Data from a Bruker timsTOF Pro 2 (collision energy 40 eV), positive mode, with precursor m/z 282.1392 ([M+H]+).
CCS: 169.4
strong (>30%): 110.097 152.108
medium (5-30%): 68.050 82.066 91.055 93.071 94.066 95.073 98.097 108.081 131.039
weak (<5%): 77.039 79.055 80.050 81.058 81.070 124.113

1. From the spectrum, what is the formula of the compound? C12H19N5OS
2. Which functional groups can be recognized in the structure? aniline nitrogen; thioether
3. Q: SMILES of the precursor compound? CC(Sc1nnc(N)n1C)c1ncc(C(C)(C)C)o1
4. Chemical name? 5-{[1-(5-tert-butyl-1,3-oxazol-2-yl)ethyl]sulfanyl}-4-methyl-4H-1,2,4-triazol-3-amine
